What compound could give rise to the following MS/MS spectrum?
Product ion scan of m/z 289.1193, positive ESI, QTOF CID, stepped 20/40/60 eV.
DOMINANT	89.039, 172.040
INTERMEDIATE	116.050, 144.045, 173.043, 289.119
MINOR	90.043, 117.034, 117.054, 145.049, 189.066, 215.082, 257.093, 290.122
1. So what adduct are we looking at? [M+H]+
2. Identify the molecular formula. C15H16N2O4
3. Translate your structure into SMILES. c1cc(-c2cnco2)ccc1C(=O)NC(C)CC(=O)OC
